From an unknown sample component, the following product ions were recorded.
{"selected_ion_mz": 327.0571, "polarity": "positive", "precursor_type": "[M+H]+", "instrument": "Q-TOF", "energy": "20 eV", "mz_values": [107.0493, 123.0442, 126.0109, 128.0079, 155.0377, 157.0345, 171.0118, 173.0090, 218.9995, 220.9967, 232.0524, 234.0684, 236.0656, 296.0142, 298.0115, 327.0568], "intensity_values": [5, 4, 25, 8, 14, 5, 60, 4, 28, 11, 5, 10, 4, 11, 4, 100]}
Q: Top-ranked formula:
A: C14H15ClN2O3S
Q: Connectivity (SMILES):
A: COc1ccc(S(=O)(=O)N(C)Cc2ccc(Cl)cn2)cc1
